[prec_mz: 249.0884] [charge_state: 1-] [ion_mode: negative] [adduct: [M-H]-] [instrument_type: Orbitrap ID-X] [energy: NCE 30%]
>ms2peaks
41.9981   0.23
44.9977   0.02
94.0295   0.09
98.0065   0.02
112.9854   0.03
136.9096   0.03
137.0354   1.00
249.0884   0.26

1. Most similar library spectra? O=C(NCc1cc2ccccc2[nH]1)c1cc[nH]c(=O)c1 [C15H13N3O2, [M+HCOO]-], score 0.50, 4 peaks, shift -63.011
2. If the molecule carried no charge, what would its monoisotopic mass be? 250.0954
3. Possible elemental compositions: C12H20ClFS (-0.6 ppm), C12H14N2O4 (+1.3 ppm), C10H16F2N2OS (+2.1 ppm), C13H10N6 (-4.1 ppm), C7H15ClN6O2 (+4.7 ppm); 6 CHNOPSFCl formulas within 5 ppm
4. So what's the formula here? C12H14N2O4
5. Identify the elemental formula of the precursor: C12H13N2O4-
6. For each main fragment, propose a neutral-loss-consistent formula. 137.0354 C6H5N2O2-; 94.0295 C5H4NO-; 41.9981 CNO-
7. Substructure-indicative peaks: 41.9981 = cyanate
8. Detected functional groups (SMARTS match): carboxylic acid, amide, pyridine
9. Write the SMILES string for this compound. O=C(NCC1(C(=O)O)CCC1)c1cc[nH]c(=O)c1
10. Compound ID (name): 1-{[(2-oxo-1,2-dihydropyridin-4-yl)formamido]methyl}cyclobutane-1-carboxylic acid
